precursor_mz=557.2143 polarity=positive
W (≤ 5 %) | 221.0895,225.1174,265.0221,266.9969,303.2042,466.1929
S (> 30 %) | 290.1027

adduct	[2M+Na]+
formula	C14H13N5O
instrument	Bruker timsTOF Pro 2
collision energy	40 eV
ccs	229.8
